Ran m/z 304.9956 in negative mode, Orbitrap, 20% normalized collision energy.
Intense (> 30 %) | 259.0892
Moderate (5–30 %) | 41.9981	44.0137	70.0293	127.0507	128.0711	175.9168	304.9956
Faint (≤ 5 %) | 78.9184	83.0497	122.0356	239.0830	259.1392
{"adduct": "[M-H]-", "formula": "C10H15BrN2O2S", "fragments": "175.9168 C4H3BrNS-, 128.0711 C6H10NO2-, 83.0497 C5H7O-, 70.0293 C3H4NO-, 44.0137 CH2NO-, 41.9981 CNO-", "diagnostic_ions": "41.9981 = cyanate", "smiles": "Cc1nsc(Br)c1C(=O)NC(C)CC(C)O"}
